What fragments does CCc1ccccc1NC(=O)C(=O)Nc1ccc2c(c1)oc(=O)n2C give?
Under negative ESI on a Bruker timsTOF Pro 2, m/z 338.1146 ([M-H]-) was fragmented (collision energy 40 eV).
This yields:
# high [above 30% of base peak]
148.027
# mid [5-30%]
120.081; 163.052
# low [below 5%]
135.058
Collision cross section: 196.5
